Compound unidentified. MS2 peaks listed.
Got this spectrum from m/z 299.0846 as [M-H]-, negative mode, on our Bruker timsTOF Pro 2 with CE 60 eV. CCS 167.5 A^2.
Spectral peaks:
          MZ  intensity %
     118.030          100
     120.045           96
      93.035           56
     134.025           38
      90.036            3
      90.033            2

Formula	C16H13FN2O3
Groups	amide, benzene ring, aryl fluoride
Smiles	O=C(Cn1c(=O)oc2ccccc21)NCc1ccc(F)cc1
